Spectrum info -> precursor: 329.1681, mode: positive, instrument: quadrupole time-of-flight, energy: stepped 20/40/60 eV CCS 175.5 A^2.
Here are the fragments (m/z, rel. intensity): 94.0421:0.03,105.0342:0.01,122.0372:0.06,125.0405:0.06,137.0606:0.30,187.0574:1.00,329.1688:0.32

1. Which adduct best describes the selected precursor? [M+H]+
2. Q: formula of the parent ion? C16H23F2N2O3+
3. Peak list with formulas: 187.0574 C9H9F2O2+
4. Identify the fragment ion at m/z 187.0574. C9H9F2O2+
5. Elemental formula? C16H22F2N2O3
6. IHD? 6
7. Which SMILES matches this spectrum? CNC(=O)C1CCCN(Cc2ccc(OC)c(OC(F)F)c2)C1
8. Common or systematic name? 1-{[3-(difluoromethoxy)-4-methoxyphenyl]methyl}-N-methylpiperidine-3-carboxamide
